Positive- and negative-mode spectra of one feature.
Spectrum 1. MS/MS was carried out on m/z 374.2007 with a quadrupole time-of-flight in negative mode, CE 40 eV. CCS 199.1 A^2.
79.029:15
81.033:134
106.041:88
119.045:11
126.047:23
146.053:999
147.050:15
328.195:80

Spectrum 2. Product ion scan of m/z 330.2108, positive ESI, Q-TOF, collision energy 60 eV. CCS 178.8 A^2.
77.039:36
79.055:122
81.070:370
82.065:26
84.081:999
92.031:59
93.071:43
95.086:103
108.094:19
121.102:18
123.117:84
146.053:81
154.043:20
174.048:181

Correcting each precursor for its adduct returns 329.2025 from 374.2007 as [M+HCOO]-; 329.2035 from 330.2108 as [M+H]+.
What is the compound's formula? C15H25F2N5O
Which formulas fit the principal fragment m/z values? from the [M+H]+ precursor, 174.048 C6H6F2N3O+; 123.117 C9H15+; 95.086 C7H11+; 84.081 C5H10N+; 81.070 C6H9+
Which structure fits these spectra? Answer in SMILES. CC1(C)CC(NC(=O)Nc2cnn(CC(F)F)c2)CC(C)(C)N1
